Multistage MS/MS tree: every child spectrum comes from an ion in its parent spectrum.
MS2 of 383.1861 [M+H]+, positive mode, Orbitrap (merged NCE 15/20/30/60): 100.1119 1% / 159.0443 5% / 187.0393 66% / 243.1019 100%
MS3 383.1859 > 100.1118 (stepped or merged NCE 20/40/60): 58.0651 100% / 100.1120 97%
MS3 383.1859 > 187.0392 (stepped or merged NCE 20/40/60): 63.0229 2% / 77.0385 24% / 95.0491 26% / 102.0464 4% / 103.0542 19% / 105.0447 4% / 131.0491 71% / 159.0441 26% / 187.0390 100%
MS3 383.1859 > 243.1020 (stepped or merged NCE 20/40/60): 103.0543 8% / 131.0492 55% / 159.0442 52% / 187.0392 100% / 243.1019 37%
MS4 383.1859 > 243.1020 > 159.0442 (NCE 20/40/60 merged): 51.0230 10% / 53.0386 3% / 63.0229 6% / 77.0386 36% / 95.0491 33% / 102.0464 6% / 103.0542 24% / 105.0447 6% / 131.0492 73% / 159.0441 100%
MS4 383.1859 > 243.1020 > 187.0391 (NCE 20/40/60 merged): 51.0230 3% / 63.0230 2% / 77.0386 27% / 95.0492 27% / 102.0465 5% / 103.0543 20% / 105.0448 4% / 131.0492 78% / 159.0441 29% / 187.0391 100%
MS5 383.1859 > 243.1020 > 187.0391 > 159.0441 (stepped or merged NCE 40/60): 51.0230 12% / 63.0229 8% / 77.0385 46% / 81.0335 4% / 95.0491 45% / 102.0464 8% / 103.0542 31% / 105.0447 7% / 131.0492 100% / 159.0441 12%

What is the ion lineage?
C23H27O5+ -(C12H20O2)-> C11H7O3+
C23H27O5+ -(C8H12O2)-> C15H15O3+ -(C5H8O)-> C10H7O2+
C23H27O5+ -(C8H12O2)-> C15H15O3+ -(C4H8)-> C11H7O3+ -(CO)-> C10H7O2+
Q: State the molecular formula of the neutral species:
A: C23H26O5
Q: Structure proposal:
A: c1(O)cc(O)ccc1C1C2=C(CC(C)(C)CC2=O)OC2=C1C(=O)CC(C)(C)C2
